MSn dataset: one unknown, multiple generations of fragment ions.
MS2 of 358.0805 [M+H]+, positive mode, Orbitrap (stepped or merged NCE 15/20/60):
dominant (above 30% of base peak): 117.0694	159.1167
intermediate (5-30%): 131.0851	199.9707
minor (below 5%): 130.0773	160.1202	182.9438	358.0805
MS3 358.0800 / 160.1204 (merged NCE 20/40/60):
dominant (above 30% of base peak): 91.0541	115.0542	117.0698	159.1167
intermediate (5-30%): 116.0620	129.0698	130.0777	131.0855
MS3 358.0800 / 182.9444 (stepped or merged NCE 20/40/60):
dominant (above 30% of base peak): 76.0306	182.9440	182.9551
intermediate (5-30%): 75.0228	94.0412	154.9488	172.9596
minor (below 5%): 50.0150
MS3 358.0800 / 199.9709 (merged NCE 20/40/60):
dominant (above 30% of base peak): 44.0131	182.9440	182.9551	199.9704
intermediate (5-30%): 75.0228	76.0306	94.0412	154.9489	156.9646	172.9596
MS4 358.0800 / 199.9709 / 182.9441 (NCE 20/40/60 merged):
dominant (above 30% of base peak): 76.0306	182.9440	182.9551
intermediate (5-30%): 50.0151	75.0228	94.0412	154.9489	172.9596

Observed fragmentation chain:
C19H21BrNO+, minus C12H17N gives C7H4BrO+
C19H21BrNO+, minus C12H14 gives C7H7BrNO+, minus H3N gives C7H4BrO+
Q: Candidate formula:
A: C19H20BrNO
Q: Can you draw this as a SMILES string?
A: C1CCCc2ccc(C(C)NC(=O)c3ccc(Br)cc3)cc21
